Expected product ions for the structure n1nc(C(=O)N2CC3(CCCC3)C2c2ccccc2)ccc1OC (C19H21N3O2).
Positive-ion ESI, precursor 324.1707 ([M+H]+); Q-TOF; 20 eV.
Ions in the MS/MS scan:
# above 30% of base peak
166.062 [C7H8N3O2+]
# 5-30%
137.035 [C6H5N2O2+] / 154.061 [C6H8N3O2+] / 171.117 [C13H15+]
# below 5%
129.070 [C10H9+] / 324.171 [C19H22N3O2+]
